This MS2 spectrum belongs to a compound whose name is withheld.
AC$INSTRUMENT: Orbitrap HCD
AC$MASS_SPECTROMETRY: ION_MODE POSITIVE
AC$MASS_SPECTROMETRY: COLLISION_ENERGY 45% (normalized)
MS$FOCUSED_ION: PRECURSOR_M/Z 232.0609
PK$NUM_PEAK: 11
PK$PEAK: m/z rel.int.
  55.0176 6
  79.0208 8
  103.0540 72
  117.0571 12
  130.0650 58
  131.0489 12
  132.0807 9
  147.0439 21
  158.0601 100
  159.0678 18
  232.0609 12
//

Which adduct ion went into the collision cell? [M+H]+
So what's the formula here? C12H9NO4
Which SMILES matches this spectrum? O=C(O)c1cc(-c2ccc3c(c2)CCO3)on1
